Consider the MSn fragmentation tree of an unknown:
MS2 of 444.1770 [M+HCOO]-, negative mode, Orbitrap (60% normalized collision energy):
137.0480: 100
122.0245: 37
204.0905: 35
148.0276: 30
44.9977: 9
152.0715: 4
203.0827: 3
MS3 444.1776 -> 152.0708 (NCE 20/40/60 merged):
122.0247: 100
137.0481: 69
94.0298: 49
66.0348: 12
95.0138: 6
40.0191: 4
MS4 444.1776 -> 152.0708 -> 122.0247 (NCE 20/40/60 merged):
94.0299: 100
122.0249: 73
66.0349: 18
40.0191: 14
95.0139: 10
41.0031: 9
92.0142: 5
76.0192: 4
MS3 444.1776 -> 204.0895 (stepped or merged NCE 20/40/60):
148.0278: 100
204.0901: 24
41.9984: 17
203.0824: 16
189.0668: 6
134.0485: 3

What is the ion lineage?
C22H26N3O7- -(C14H16N2O5)-> C8H10NO2- -(C2H6)-> C6H4NO2-
C22H26N3O7- -(C11H14NO5)-> C11H12N2O2-
Question: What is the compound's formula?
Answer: C21H25N3O5
Question: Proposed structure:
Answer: O(C)c1cccc(NC(=O)Nc2ccc3c(c2)N(C)C(=O)C(C)(C)CO3)c1OC
